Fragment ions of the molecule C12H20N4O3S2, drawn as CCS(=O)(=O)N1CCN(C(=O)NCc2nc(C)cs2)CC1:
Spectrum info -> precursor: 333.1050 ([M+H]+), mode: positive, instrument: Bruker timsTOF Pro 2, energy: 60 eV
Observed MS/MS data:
<peaks>
(85.0113 : 73)
(85.0776 : 100) <C4H9N2+>
(86.0844 : 77) <C4H10N2+>
(112.0220 : 84) <C5H6NS+>
</peaks>
CCS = 163.9
